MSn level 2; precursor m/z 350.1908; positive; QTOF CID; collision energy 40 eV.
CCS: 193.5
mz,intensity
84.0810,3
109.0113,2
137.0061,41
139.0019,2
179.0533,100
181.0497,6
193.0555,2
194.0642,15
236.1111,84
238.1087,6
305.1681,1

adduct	[M+H]+
formula	C18H27N3O2S
smiles	CC(C)Sc1ccc(C(=O)NCCCN2CCCC2C(N)=O)cc1
